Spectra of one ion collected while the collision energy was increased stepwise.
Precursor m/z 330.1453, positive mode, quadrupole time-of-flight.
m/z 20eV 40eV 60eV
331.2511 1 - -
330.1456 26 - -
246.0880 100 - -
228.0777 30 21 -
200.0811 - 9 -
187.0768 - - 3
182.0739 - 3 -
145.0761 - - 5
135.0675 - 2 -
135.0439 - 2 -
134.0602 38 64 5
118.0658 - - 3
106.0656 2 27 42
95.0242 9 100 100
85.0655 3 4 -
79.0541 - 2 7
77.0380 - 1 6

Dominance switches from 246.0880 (C12H12N3O3+) to 95.0242 (C4H3N2O+) across the collision energy range.
ADDUCT	[M+H]+
FORMULA	C17H19N3O4
NAME	2-methyl-5-[1-(oxan-4-yl)-1H-pyrazole-3-amido]benzoic acid
SMILES	n1(C2CCOCC2)ccc(C(=O)Nc2ccc(C)c(C(=O)O)c2)n1
